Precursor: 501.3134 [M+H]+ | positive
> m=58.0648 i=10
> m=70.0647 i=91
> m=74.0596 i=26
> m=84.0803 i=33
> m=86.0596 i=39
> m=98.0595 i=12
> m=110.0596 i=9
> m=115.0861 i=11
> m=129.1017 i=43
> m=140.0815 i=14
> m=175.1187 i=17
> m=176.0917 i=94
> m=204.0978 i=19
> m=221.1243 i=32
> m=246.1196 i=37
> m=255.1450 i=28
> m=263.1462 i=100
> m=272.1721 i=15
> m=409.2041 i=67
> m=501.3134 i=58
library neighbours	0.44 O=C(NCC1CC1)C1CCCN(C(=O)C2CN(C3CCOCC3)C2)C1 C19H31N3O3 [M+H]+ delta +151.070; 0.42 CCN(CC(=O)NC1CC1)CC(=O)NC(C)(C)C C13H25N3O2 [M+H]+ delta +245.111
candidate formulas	C27H46FO5P (-1.1 ppm), C21H40N8O6 (-1.9 ppm), C25H46ClN4O2P (+2.9 ppm), C23H50Cl2N4OS (-4.2 ppm); 60 CHNOPSFCl formulas within 5 ppm
formula	C21H40N8O6
class	Organic Polymers / Polypeptides
name	Tuftsin
smiles	CC(O)C(N)C(=O)NC(CCCCN)C(=O)N1CCCC1C(=O)NC(CCCN=C(N)N)C(=O)O
instrument	Orbitrap ID-X
collision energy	NCE 20/45/60 merged
